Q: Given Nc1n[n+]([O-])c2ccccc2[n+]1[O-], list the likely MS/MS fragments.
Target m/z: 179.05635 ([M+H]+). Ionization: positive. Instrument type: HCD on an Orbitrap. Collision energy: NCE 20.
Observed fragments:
101.00316:0.22 162.05365:1.00 [C7H6N4O+] 179.05652:0.48 [C7H7N4O2+]
